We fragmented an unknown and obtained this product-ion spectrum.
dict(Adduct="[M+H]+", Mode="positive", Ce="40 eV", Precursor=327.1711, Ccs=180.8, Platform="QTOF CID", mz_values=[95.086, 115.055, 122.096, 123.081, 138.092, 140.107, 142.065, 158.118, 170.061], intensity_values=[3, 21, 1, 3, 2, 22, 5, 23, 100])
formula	C19H22N2O3
smiles	O=C(O)CCC1CCCCN1C(=O)c1ccc(-c2ccccc2)[nH]1
